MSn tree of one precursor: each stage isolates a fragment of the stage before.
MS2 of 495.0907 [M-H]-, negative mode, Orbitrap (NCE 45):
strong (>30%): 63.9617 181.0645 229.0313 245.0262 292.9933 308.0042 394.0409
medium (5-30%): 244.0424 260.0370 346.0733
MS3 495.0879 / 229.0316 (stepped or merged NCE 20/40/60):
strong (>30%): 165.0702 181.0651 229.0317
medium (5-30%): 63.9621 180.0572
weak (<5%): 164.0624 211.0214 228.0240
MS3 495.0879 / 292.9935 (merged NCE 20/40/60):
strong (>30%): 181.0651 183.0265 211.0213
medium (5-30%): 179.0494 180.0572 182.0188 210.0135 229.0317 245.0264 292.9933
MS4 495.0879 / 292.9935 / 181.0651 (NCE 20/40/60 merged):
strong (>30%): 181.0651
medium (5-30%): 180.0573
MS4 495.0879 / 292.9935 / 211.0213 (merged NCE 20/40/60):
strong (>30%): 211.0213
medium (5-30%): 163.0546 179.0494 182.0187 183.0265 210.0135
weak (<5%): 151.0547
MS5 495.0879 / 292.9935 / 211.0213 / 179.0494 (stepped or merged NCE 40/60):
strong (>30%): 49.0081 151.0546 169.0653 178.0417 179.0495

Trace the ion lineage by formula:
C21H23N2O8S2-, minus C8H14N2O4 gives C13H9O4S2-, minus H2O3S gives C13H7OS-, minus S gives C13H7O-
1. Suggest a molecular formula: C21H24N2O8S2
2. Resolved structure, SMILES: CCC(NS(=O)(=O)c1ccc2c(c1)Cc1cc(S(=O)(=O)NC(CC)C(=O)O)ccc1-2)C(=O)O
